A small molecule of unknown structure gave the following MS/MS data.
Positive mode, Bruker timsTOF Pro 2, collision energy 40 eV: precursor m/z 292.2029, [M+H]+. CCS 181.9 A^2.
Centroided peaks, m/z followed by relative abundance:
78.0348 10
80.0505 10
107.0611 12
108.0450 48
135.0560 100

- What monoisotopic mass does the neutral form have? 291.1947
- What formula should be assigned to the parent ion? C16H26N3O2+
- What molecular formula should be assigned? C16H25N3O2
- Contained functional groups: amide; pyridine
- Best-matching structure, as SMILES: CNc1ncccc1C(=O)NCCC1CC(C)OC(C)C1
